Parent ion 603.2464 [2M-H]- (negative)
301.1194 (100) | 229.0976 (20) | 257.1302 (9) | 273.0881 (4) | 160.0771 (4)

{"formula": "C16H18N2O4", "precursor_ion": "C32H35N4O8-", "fragments": "301.1194 C16H17N2O4-, 273.0881 C14H13N2O4-, 257.1302 C15H17N2O2-, 229.0976 C13H13N2O2-, 160.0771 C10H10NO-", "smiles": "O=C(NC1(C(=O)O)CCC1)c1ccc(N2CCCC2=O)cc1", "instrument": "Bruker timsTOF Pro 2", "collision_energy": "stepped 20/40/60 eV", "ccs": "240.6"}
